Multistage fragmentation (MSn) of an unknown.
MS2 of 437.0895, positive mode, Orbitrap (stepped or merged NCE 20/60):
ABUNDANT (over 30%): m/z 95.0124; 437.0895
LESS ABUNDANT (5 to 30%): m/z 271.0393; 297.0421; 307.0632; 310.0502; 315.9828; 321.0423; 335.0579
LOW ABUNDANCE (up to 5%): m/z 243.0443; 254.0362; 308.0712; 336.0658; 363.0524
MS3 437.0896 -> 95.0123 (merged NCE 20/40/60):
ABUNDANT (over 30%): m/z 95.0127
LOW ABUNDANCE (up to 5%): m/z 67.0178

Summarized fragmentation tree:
C23H18ClN2O5+ -(C18H15ClN2O3)-> C5H3O2+
Determine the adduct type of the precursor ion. [M+H]+. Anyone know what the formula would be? C23H17ClN2O5. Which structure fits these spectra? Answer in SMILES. COC(=O)COc1cc(-c2cccc(Cl)c2)nc2ccc(NC(=O)c3ccco3)cc12. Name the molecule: METHYL 2-{[2-(3-CHLOROPHENYL)-6-(FURAN-2-AMIDO)QUINOLIN-4-YL]OXY}ACETATE.
